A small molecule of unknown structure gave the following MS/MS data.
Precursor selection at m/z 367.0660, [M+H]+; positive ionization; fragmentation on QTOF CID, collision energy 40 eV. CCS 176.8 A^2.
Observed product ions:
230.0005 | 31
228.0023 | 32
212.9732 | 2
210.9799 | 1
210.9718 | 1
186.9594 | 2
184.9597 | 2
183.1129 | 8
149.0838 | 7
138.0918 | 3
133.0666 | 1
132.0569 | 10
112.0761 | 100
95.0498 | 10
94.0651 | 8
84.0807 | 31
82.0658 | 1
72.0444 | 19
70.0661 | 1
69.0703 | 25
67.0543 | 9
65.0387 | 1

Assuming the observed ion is [M+H]+, M is 367.0660 - 1.0073 = 366.0587 Da.
Allowing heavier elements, C16H19BrN2O3 fits at +2.2 ppm (RDBE 8).
Annotated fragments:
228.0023 C9H11BrNO+, loss of C7H9NO2
112.0761 C6H10NO+, loss of C10H10BrNO2
84.0807 C5H10N+, loss of C11H10BrNO3
72.0444 C3H6NO+, loss of C13H14BrNO2
69.0703 C5H9+, loss of C11H11BrN2O3
What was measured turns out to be O=C1CCCCC(C(=O)N2CCOc3ccc(Br)cc3C2)N1, i.e. C16H19BrN2O3.
